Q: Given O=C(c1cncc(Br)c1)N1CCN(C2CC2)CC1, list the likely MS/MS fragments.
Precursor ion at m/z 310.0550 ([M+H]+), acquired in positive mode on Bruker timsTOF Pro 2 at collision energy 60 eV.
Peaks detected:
155.945[1.000] [C5H3BrN+] 76.018[0.366] [C5H2N+] 183.938[0.098] [C6H3BrNO+] 128.934[0.038] 185.941[0.029]
